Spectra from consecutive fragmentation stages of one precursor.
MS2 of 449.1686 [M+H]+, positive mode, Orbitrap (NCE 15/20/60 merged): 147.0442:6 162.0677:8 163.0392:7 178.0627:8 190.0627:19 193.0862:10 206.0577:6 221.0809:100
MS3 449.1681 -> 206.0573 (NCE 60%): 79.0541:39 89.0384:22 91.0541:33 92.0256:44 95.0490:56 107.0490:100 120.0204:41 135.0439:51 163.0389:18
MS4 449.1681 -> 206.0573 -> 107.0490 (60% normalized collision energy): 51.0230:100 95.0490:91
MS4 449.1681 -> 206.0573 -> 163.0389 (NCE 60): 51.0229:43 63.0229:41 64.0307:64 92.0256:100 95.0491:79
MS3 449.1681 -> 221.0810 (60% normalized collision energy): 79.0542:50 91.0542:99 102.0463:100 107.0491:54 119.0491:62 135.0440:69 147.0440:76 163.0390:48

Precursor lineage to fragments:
C23H24F3N2O4+ -(C12H14F3N2)-> C11H10O4+ -(C4H3O3)-> C7H7O+
C23H24F3N2O4+ -(C12H14F3N2)-> C11H10O4+ -(C2H3O)-> C9H7O3+
C23H24F3N2O4+ -(C11H11F3N2)-> C12H13O4+
formula	C23H23F3N2O4
name	TG6-10-1
smiles	c1ccc2c(c1)cc(C(F)(F)F)n2CCNC(=O)C=Cc1cc(OC)c(OC)c(OC)c1
